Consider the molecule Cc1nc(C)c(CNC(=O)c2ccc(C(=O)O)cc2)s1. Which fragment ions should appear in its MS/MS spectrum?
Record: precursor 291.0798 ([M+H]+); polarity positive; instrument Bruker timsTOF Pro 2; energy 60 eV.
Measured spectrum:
65.0390 414
70.9954 43
73.0109 165
75.0232 162 C6H3+
77.0386 21 C6H5+
85.0109 426
93.0338 270 C6H5O+
103.0178 184 C7H3O+
114.0376 411 C5H8NS+
121.0286 999 C7H5O2+
126.0374 527 C6H8NS+
128.0333 22
148.0396 26 C8H6NO2+
149.0237 648 C8H5O3+
149.0349 84
Ion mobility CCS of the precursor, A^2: 172.8
